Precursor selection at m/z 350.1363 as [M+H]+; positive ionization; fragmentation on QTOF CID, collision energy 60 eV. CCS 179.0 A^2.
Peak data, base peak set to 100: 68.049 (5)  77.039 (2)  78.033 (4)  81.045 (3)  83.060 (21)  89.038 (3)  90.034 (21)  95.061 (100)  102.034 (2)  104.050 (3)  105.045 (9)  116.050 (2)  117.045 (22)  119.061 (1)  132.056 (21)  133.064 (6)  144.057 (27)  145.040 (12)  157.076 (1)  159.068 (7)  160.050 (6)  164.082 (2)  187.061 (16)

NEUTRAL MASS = 349.1287
FRAGMENTS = 144.057 C8H6N3+; 132.056 C7H6N3+; 95.061 C5H7N2+
FORMULA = C17H15N7O2
RDBE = 14
GROUPS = amide, benzene ring, pyrazole
SMILES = Cc1cnn(Cc2cc(C(=O)Nc3cccc(-c4nnc[nH]4)c3)no2)c1
